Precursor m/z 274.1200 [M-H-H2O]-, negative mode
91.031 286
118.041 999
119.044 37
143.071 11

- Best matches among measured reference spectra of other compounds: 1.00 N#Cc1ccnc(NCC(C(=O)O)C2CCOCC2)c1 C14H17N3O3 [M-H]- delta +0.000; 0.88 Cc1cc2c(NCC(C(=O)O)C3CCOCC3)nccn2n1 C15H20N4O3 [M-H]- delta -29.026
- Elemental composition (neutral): C14H19N3O4
- Parent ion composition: C14H16N3O3-
- Fragment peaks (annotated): 118.041 C6H4N3-; 91.031 C5H3N2-
- Functional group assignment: amide; lactam; alcohol; methoxy; pyridine
- Proposed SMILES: C(C(=O)Nc1ccc(OC)nc1)N1CCCCC(O)C1=O
- MS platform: Bruker timsTOF Pro 2
- Which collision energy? 40 eV
- Collision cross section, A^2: 168.2
